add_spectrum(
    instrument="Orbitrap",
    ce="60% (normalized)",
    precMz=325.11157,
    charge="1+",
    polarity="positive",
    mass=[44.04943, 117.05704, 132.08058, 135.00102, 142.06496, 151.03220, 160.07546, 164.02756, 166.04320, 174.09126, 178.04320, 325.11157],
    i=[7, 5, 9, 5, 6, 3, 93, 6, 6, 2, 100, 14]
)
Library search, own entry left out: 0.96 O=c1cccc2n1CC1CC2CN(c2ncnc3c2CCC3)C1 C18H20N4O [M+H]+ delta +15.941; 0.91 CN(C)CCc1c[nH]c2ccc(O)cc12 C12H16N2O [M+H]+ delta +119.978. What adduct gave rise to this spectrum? [M+H]+. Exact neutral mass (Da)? 324.1045. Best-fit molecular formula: C17H16N4OS. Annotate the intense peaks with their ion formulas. 178.04320 C8H8N3S+, 166.04320 C7H8N3S+, 160.07546 C10H10NO+, 132.08058 C9H10N+, 44.04943 C2H6N+. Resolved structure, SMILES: O=c1cccc2n1CC1CC2CN(c2ncnc3ccsc23)C1.
